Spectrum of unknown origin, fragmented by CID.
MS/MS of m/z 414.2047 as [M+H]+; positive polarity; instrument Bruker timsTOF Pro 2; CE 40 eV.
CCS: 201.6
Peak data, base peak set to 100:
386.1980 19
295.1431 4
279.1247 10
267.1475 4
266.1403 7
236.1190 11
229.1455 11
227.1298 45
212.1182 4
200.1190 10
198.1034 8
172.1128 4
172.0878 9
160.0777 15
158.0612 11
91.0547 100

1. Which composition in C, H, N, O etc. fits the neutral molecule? C23H23N7O
2. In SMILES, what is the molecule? O=C(c1cn(Cc2ccccc2)nn1)N1CCCC(c2n[nH]c(-c3ccccc3)n2)C1
